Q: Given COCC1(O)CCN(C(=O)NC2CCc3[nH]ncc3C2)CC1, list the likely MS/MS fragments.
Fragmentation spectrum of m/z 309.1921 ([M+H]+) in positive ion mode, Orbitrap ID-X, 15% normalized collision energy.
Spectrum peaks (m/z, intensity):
strong (>30%): 146.1174 [C7H16NO2+]
medium (5-30%): 96.0806 [C6H10N+] 128.1068 [C7H14NO+] 291.1817 [C15H23N4O2+] 309.1921 [C15H25N4O3+]
weak (<5%): 138.1025 [C7H12N3+]
